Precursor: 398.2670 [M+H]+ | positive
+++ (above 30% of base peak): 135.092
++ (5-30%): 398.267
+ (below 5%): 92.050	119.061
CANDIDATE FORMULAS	C18H40NO6P (+1.0 ppm), C21H31N7O (+1.8 ppm), C13H35N9O3S (+3.4 ppm), C26H33F2N (+4.1 ppm), C20H38F3NOS (-7.3 ppm); 36 CHNOPSFCl formulas within 10 ppm
FORMULA	C21H31N7O
SMILES	CN(C)c1ccncc1CNC1CCCN(c2cc(N3CCOCC3)ncn2)C1
INSTRUMENT	Bruker timsTOF Pro 2
COLLISION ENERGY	stepped 20/40/60 eV
CCS	194.4
